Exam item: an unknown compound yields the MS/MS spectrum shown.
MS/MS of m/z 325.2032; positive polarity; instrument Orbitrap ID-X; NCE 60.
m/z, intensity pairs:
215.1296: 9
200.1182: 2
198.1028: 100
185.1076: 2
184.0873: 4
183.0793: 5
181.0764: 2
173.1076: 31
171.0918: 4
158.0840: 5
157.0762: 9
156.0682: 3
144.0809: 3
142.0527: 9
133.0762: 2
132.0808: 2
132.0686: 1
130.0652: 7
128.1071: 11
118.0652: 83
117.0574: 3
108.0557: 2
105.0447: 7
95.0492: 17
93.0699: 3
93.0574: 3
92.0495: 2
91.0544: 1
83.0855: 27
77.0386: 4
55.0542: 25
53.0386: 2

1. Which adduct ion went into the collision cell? [M+H]+
2. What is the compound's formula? C19H24N4O
3. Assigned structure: Cc1nn(-c2ccccc2)c(C)c1C=NNC(=O)C1CCCCC1
